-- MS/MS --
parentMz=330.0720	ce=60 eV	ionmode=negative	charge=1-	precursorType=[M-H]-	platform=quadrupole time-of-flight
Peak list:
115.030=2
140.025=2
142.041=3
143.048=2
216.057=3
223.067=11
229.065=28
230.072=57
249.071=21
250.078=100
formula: C16H14FN3O2S
smiles: Cc1ccc(Nc2ncnc3ccc(S(C)(=O)=O)cc23)cc1F
